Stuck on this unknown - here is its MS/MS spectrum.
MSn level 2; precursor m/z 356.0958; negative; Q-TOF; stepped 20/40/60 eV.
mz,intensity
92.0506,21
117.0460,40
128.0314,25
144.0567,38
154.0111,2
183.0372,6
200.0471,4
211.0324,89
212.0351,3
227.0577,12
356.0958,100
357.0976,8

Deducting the [M-H]- adduct from the precursor gives 356.0958 + 1.0073 = 357.1031 Da.
Of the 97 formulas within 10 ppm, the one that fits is C17H13F2N5O2 (-1.8 ppm, RDBE 13).
Proposed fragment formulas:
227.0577 C11H7N4O2-, loss of C6H5F2N
211.0324 C9H5F2N2O2-, loss of C8H7N3
183.0372 C8H5F2N2O-, loss of C9H7N3O
144.0567 C8H6N3-, loss of C9H6F2N2O2
128.0314 C6H4F2N-, loss of C11H8N4O2
92.0506 C6H6N-, loss of C11H6F2N4O2
These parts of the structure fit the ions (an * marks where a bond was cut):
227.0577 *C(=O)CNC(=O)c1cnn(-c2ccccc2)n1
211.0324 *C(=O)NCC(=O)Nc1ccc(F)c(F)c1
183.0372 *NCC(=O)Nc1ccc(F)c(F)c1
144.0567 *c1cnn(-c2ccccc2)n1
The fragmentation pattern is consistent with O=C(CNC(=O)c1cnn(-c2ccccc2)n1)Nc1ccc(F)c(F)c1, formula C17H13F2N5O2.
